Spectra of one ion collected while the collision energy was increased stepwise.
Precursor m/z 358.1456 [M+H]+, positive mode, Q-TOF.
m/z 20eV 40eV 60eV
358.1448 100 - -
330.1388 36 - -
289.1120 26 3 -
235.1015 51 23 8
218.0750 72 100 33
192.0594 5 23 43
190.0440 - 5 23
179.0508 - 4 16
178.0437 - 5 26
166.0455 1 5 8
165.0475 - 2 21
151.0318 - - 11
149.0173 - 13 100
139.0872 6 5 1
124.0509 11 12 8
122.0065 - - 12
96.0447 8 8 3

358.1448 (C16H20N7OS+) rules the low-energy spectrum, and 149.0173 (C7H5N2S+) rules the high-energy one.
- Key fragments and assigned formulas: 235.1015 C11H15N4S+, 218.0750 C11H12N3S+, 192.0594 C9H10N3S+, 190.0440 C9H8N3S+, 178.0437 C8H8N3S+, 151.0318 C7H7N2S+, 149.0173 C7H5N2S+, 124.0509 C5H6N3O+
- From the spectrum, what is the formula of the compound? C16H19N7OS
- Give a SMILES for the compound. Cc1cc2c(N3CCN(C(=O)Cc4cnnn4C)CC3)ncnc2s1
